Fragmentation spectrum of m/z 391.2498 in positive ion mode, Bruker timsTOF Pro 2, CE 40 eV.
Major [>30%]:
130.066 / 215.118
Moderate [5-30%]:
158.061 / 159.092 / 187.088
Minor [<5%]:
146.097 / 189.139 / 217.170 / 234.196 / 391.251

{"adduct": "[M+H]+", "formula": "C24H30N4O", "name": "2-(1H-indol-3-yl)-N-{3-[4-(3-methylphenyl)piperazin-1-yl]propyl}acetamide", "smiles": "Cc1cccc(N2CCN(CCCNC(=O)Cc3c[nH]c4ccccc34)CC2)c1"}
